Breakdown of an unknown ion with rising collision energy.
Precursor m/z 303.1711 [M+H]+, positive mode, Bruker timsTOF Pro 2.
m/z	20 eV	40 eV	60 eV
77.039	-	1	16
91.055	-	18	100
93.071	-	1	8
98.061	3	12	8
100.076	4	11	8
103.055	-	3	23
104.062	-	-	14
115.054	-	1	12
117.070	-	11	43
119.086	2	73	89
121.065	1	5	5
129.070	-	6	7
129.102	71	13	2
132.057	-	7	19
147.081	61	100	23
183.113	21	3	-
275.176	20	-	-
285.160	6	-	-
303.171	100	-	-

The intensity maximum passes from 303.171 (C17H23N2O3+) at low energy to 91.055 (C7H7+) at high energy.
Fragments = 275.176 C16H23N2O2+, 183.113 C9H15N2O2+, 147.081 C10H11O+, 132.057 C9H8O+, 129.102 C6H13N2O+, 119.086 C9H11+, 117.070 C9H9+, 115.054 C9H7+
Formula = C17H22N2O3
Smiles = CNC(=O)C1CCN(C(=O)C2CCc3cc(C)ccc3O2)C1
